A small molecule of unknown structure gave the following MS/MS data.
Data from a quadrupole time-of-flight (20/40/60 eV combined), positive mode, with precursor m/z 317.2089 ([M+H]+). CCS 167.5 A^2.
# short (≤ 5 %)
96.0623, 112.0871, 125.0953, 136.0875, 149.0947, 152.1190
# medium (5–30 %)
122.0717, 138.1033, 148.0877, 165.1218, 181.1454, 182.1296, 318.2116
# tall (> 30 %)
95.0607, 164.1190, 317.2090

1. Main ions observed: 182.1296 C9H16N3O+; 164.1190 C9H14N3+; 95.0607 C5H7N2+
2. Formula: C16H24N6O
3. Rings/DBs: 8
4. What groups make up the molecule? amide; pyrazole
5. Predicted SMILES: CC(C)c1nnc2n1CC(NC(=O)CCc1cnn(C)c1)CC2
6. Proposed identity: 3-(1-methyl-1H-pyrazol-4-yl)-N-[3-(propan-2-yl)-5H,6H,7H,8H-[1,2,4]triazolo[4,3-a]pyridin-6-yl]propanamide
